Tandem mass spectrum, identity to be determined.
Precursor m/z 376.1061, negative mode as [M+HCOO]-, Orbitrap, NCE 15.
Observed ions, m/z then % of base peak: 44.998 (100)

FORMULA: C15H14FN5O3
GROUPS: imide; alcohol; urea; benzene ring; pyrrolidine; aryl fluoride
SMILES: Cc1c(N2C(=O)C3CC(O)CN3C2=O)nnn1-c1ccc(F)cc1
